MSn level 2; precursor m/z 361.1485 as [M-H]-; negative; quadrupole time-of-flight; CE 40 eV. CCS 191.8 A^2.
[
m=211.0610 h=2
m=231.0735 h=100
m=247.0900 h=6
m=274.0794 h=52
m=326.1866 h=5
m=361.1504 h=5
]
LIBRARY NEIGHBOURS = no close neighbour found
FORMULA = C18H20F2N4O2
NEUTRAL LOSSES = C4H9NO (morpholine) to 274.0794
GROUPS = urea; benzene ring; morpholine; imidazole; aryl fluoride
SMILES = C1CN(C(=O)NC2CCc3nc(-c4ccc(F)cc4F)cn3C2)CCO1
NAME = N-[2-(2,4-difluorophenyl)-5H,6H,7H,8H-imidazo[1,2-a]pyridin-6-yl]morpholine-4-carboxamide
